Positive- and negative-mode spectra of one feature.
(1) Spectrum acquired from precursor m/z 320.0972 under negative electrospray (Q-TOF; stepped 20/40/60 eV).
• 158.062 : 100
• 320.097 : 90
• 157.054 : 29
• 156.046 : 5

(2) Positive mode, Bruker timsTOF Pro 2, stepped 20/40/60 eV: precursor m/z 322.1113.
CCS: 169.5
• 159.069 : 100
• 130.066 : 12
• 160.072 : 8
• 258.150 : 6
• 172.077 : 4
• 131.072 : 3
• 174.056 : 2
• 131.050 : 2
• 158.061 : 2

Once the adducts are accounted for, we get 321.1045 from 320.0972 as [M-H]-; 321.1040 from 322.1113 as [M+H]+.
Formula: C16H19NO4S
Fragments: from the [M-H]- precursor, 158.062 C10H8NO-, 156.046 C10H6NO-
Smiles: O=S(=O)(CC1CCCCO1)Nc1cccc2cccc(O)c12
Name: N-(8-hydroxynaphthalen-1-yl)-1-(oxan-2-yl)methanesulfonamide
